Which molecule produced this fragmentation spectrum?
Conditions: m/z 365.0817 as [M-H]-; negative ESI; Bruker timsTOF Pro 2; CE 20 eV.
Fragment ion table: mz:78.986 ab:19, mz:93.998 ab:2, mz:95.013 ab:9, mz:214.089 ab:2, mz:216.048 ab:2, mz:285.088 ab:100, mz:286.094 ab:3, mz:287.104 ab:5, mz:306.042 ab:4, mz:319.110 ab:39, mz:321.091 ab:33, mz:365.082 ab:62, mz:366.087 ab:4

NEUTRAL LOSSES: CO2 (carbon dioxide) to 321.091
FORMULA: C16H18N2O6S
SMILES: c1cc(C(=O)O)ccc1CN(C)C(=O)c1ccc(CNS(C)(=O)=O)o1
